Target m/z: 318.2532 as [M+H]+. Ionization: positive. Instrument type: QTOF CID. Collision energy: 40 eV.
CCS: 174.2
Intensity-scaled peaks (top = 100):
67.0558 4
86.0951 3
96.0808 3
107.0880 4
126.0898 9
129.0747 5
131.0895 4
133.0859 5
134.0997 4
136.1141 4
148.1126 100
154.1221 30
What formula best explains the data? C19H31N3O
Annotated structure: Cc1nc(C(C)C)ccc1CNC1CCCC1N1CCC(O)C1
What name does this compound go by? 1-[(1S,2R)-2-({[2-methyl-6-(propan-2-yl)pyridin-3-yl]methyl}amino)cyclopentyl]pyrrolidin-3-ol
